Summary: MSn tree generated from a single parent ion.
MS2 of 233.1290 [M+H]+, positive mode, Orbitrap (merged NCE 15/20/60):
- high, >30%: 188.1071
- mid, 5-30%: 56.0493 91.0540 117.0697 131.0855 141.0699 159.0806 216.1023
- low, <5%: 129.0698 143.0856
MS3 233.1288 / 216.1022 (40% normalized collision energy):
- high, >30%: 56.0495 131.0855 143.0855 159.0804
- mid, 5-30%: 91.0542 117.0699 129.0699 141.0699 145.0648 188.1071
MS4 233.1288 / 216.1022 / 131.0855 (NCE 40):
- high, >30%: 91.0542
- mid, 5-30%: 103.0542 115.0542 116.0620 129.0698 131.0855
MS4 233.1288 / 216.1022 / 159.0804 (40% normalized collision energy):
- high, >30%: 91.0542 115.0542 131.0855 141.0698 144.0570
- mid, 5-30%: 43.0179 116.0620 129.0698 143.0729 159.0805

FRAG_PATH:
C13H17N2O2+, minus H3N gives C13H14NO2+, minus C3H3NO2 gives C10H11+
C13H17N2O2+, minus H3N gives C13H14NO2+, minus C2H3NO gives C11H11O+
Formula	C13H16N2O2
Smiles	CC1C(c2ccccc2)CC(=O)N1CC(N)=O
Name	E1R
